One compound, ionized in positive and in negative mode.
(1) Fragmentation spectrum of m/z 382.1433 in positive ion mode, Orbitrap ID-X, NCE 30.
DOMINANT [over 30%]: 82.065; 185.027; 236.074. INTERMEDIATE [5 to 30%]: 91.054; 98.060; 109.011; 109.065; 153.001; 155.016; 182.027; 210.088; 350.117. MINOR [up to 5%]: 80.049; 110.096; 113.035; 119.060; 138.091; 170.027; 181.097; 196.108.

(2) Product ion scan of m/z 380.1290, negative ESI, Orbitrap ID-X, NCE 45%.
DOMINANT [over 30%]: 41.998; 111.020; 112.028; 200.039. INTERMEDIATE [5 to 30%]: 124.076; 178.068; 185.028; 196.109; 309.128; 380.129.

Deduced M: 381.1360 from 382.1433 as [M+H]+, 381.1363 from 380.1290 as [M-H]-.
Formula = C17H23N3O5S
Fragments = from the [M+H]+ precursor, 350.117 C16H20N3O4S+; 236.074 C12H14NO2S+; 185.027 C8H9O3S+; 98.060 C5H8NO+; 82.065 C5H8N+
Smiles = COCc1ccccc1S(=O)(=O)N1CCC(C2(C)NC(=O)NC2=O)CC1
